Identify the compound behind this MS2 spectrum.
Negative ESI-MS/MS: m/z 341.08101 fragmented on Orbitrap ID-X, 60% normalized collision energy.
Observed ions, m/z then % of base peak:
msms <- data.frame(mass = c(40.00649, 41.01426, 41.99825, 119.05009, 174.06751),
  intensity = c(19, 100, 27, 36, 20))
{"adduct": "[M-H]-", "neutral_mass": "342.0884", "precursor_ion": "C17H14ClN4O2-", "diagnostic_ions": "41.99825 = cyanate", "formula": "C17H15ClN4O2", "groups": "urea; benzene ring; aryl chloride", "smiles": "O=C(NCc1ccc(Cl)cc1)Nc1nnc(Cc2ccccc2)o1"}
